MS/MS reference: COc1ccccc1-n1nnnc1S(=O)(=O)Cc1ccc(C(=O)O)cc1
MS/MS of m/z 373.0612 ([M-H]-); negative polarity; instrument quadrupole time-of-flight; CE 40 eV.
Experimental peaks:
90.047 <0.10>  132.033 <1.00>  134.037 <0.09>  147.057 <0.39>
